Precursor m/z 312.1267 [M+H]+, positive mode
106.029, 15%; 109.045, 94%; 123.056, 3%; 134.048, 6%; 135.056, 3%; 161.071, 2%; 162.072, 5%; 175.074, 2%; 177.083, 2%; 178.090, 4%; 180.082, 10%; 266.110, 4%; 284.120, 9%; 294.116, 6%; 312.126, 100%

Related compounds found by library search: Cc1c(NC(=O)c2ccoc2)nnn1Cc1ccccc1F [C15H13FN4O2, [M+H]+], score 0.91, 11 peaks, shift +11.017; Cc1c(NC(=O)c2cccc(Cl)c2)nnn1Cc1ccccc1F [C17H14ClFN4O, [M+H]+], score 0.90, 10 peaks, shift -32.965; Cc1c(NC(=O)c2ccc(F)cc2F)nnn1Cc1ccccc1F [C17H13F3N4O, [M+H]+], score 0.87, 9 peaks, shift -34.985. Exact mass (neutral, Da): 311.1182. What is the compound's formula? C16H14FN5O. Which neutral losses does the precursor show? H2O (water) to 294.116. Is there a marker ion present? 109.045 = fluorobenzyl. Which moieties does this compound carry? amide; benzene ring; pyridine; aryl fluoride. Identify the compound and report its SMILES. Cc1c(NC(=O)c2cccnc2)nnn1Cc1ccccc1F. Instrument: Bruker timsTOF Pro 2. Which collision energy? 20 eV.
